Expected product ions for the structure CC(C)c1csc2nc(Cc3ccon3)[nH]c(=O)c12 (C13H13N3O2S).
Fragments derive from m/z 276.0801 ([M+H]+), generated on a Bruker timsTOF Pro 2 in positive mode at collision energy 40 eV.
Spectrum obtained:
180.0482	999
150.0375	696
138.0376	640
109.0400	597
232.0546	571	C11H10N3OS+
190.0330	518	C10H8NOS+
207.0591	511	C10H11N2OS+
168.0482	449
221.0750	449
82.0292	440	C4H4NO+
166.0327	416
117.0578	415
